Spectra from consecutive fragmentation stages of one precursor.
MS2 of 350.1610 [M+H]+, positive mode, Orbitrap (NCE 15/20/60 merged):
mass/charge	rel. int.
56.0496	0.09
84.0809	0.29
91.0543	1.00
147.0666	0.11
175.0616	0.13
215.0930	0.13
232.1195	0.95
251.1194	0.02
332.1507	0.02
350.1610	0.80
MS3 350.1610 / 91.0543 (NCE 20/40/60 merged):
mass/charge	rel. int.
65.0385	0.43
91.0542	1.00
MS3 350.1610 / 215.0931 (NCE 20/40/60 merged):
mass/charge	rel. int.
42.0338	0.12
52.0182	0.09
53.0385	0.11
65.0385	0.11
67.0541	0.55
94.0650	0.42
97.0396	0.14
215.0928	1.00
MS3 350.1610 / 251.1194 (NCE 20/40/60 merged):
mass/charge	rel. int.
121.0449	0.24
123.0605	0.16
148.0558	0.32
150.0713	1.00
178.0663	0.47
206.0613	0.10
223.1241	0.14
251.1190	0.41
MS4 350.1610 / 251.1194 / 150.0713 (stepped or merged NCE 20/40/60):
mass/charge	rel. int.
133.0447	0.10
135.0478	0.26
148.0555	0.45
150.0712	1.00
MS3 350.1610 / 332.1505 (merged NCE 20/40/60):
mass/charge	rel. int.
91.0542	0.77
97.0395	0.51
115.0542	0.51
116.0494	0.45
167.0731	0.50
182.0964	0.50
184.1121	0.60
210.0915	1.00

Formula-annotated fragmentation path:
C19H20N5O2+, minus C12H13N5O2 gives C7H7+
C19H20N5O2+, minus C8H9NO gives C11H11N4O+
C19H20N5O2+, minus H2O gives C19H18N5O+
Write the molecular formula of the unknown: C19H19N5O2. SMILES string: O=C(Cc1ccccc1)N1CCCC(c2nc(-c3cnccn3)no2)C1.
